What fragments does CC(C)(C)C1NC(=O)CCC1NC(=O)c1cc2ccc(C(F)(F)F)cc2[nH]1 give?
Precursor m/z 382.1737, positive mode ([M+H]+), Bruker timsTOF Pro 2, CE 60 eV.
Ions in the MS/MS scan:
# m/z,relative abundance,ion
212.0324,93,C10H5F3NO+
186.0527,6,C9H7F3N+
184.0375,54,C9H5F3N+
166.0466,6,C9H6F2N+
157.0265,100,
134.0404,2,
109.1016,3,C8H13+
98.0605,10,C5H8NO+
95.0857,4,C7H11+
84.0446,19,C4H6NO+
67.0546,2,C5H7+
CCS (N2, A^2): 198.8
